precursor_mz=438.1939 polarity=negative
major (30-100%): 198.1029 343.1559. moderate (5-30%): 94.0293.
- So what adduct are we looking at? [M-H]-
- what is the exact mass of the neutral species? 439.2008
- Neutral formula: C26H25N5O2
- Formula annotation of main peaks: 343.1559 C21H19N4O-; 198.1029 C12H12N3-; 94.0293 C5H4NO-
- Structural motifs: urea; benzene ring; pyridine; pyrazole
- Propose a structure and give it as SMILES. O=C(Nc1cc(C2CC2)nn1-c1ccccc1)NC(Cn1ccccc1=O)c1ccccc1
- Which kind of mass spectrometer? Orbitrap ID-X
- Energy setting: NCE 15%
